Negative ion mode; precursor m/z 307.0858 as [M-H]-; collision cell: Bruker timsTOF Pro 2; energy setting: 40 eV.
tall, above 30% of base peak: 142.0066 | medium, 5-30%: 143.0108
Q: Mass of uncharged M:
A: 308.0928
Q: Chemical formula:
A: C15H17ClN2O3
Q: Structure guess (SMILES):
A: c1(CC)onc(CC)c1CC(=O)Nc1cccc(Cl)c1O
Q: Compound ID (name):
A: N-(3-chloro-2-hydroxyphenyl)-2-(3,5-diethyl-1,2-oxazol-4-yl)acetamide
